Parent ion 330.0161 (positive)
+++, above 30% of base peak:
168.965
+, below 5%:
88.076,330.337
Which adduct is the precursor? [M+H]+. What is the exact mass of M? 329.0085. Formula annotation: C13H16BrNO2S. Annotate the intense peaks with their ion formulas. 168.965 C7H6Br+. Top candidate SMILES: O=C(CSCc1ccc(Br)cc1)N1CCOCC1. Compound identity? 4-bromobenzyl 2-(4-morpholinyl)-2-oxoethyl sulfide. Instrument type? Orbitrap ID-X. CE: NCE 30%.
